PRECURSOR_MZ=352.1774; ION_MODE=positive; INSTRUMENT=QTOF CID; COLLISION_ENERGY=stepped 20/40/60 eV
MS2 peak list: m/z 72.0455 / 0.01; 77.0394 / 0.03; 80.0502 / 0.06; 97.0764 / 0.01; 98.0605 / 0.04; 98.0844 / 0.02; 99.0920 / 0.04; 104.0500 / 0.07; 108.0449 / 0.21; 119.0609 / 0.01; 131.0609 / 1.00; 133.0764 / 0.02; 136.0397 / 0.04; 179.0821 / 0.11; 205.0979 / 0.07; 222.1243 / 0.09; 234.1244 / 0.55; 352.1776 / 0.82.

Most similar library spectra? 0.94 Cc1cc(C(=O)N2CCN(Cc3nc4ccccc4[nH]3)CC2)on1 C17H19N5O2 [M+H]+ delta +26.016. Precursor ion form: [M+H]+. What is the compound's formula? C19H21N5O2. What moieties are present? amide, tertiary amine, benzene ring, piperazine, imidazole. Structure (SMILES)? O=C(c1cc(C2CC2)no1)N1CCN(Cc2nc3ccccc3[nH]2)CC1.
